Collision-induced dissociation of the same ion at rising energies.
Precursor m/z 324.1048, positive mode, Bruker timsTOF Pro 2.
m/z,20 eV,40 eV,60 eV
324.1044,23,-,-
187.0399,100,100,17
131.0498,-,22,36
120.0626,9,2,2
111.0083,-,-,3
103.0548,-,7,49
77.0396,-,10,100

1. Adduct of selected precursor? [M+H]+
2. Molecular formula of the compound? C16H15F2NO4
3. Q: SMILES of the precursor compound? O=C(c1ccc(Oc2ccccc2)o1)N1CC(F)(F)CC1CO
4. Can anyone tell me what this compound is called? [4,4-difluoro-1-(5-phenoxyfuran-2-carbonyl)pyrrolidin-2-yl]methanol
